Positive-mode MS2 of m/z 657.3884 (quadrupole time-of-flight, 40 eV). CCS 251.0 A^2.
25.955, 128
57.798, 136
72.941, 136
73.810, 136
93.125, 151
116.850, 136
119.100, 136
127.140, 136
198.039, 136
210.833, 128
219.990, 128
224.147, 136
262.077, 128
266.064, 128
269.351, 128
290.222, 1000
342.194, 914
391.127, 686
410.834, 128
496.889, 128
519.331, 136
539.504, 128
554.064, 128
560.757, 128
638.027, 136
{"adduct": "[2M+Na]+", "formula": "C19H27NO3"}
